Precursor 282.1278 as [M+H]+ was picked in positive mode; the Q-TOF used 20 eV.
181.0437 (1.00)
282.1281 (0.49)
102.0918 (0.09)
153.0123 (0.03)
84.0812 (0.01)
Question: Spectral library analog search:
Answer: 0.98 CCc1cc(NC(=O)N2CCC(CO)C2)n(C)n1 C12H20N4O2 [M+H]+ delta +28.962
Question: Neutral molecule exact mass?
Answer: 281.1198
Question: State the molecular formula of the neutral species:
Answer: C13H19N3O2S
Question: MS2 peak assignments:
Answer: 181.0437 C8H9N2OS+; 153.0123 C6H5N2OS+; 102.0918 C5H12NO+
Question: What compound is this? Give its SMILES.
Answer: CCSc1ccc(NC(=O)N2CCCC(O)C2)cn1
